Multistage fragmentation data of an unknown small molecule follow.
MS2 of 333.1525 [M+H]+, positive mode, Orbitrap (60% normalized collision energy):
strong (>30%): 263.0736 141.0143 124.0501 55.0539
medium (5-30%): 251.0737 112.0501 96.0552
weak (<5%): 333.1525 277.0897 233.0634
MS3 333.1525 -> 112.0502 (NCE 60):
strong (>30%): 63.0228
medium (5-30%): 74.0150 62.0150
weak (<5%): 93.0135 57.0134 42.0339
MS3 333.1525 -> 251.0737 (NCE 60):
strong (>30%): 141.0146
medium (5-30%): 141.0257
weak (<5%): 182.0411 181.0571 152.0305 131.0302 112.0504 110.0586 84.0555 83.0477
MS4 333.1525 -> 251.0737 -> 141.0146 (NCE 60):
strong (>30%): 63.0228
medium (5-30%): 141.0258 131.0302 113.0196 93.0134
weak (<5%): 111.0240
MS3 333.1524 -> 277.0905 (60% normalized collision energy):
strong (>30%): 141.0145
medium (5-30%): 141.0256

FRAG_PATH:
C17H19F2N4O+ -(C6H10)-> C11H9F2N4O+ -(C4H6N4)-> C7H3F2O+
C17H19F2N4O+ -(C4H8)-> C13H11F2N4O+
{"formula": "C17H18F2N4O", "smiles": "O=C(Nc1cnc(N2CCCCCC2)nc1)c1cc(F)ccc1F", "name": "N-[2-(AZEPAN-1-YL)PYRIMIDIN-5-YL]-2,5-DIFLUOROBENZAMIDE"}
